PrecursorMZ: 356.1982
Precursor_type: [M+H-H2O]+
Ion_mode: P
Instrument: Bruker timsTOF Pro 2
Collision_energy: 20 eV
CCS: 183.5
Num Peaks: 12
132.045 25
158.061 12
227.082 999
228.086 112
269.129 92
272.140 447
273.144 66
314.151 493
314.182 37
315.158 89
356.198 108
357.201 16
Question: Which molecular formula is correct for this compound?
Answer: C20H27N3O4
Question: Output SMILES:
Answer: O=C(CN1CCCCCC1=O)Nc1cccc(OCC(=O)N2CCCC2)c1
